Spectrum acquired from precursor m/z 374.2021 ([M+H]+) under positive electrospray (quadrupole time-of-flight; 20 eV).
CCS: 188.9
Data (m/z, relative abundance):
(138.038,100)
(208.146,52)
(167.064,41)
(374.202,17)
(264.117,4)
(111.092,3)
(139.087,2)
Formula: C19H27N5OS
Smiles: C1(=O)CC(CNCc2cnc(C3CC3)s2)C(c2c(C)nn(C)c2C)N1C
